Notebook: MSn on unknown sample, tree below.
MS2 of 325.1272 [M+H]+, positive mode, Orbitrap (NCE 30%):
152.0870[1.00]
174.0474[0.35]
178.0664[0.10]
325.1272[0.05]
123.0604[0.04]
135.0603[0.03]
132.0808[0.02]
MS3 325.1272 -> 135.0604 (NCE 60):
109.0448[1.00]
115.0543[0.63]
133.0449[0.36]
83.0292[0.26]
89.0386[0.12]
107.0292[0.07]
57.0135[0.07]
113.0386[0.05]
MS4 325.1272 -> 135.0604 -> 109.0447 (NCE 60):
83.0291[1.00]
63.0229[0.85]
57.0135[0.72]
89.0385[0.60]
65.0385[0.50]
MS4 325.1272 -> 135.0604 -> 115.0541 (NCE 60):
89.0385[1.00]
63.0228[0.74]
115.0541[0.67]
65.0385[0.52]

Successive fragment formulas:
C15H16F3N4O+ -(C6H8F2N4O)-> C9H8F+ -(C2H2)-> C7H6F+
C15H16F3N4O+ -(C6H8F2N4O)-> C9H8F+ -(FH)-> C9H7+
Which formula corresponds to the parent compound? C15H15F3N4O. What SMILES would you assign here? O=C(Nc1ccn(CC(F)F)n1)N1CCc2cc(F)ccc2C1.
